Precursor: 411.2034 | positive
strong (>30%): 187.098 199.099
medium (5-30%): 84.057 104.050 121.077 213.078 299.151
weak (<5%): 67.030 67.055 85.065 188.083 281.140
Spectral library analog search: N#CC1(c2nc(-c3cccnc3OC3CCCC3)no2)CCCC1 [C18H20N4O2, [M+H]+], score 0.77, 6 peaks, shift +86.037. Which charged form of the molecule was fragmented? [M+H]+. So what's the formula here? C22H26N4O4. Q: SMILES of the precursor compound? O=C(Nc1cc(NC(=O)C2CCCOC2)nc(-c2ccccc2)n1)C1CCCOC1. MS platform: Bruker timsTOF Pro 2. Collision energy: 60 eV. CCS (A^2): 206.6.
